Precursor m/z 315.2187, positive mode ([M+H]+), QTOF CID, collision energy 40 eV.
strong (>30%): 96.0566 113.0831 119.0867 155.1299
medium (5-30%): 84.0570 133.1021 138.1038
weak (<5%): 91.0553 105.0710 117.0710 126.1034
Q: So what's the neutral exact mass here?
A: 314.2107
Q: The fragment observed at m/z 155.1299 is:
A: C7H15N4+
Q: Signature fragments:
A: 91.0553 = benzyl/tropylium
Q: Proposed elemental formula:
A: C18H26N4O
Q: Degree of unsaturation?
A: 8
Q: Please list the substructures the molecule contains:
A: amide; benzene ring
Q: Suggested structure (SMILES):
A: CCc1ccc(CCC(=O)NCCc2nncn2C(C)C)cc1
